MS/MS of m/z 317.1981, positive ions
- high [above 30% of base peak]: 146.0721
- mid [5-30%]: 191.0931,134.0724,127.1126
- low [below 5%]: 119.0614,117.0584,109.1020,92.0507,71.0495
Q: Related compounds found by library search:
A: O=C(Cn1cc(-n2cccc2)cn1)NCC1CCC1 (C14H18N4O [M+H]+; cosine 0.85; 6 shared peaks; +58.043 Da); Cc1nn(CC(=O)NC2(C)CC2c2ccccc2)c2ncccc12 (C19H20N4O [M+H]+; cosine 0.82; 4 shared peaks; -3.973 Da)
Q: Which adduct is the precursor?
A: [M+H]+
Q: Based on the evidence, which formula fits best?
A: C17H24N4O2
Q: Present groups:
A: amide; pyridine; pyrazole
Q: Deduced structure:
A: Cc1nn(CC(=O)NC(C)(C)C2CCCCO2)c2ncccc12
Q: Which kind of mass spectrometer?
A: Bruker timsTOF Pro 2
Q: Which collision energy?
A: 40 eV
Q: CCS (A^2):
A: 181.5
